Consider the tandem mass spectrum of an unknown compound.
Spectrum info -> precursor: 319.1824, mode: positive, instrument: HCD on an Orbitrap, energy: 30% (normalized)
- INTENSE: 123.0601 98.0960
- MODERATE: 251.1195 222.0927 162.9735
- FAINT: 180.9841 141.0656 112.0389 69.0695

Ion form [M+H]+; neutral M computed as 319.1824 - 1.0073 = 318.1751.
Elemental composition C18H23FN2O2 (+2.4 ppm, RDBE 8), picked from 16 formulas within 5 ppm.
Peak-by-peak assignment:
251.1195 C13H16FN2O2+, loss of C5H8
222.0927 C12H13FNO2+, loss of C6H11N
123.0601 C8H8F+, loss of C10H16N2O2
98.0960 C6H12N+, loss of C12H12FNO2
Verdict: Fc1cccc(C)c1CNC(=O)C1CC(=O)N(C2CCCC2)C1 (formula C18H23FN2O2).
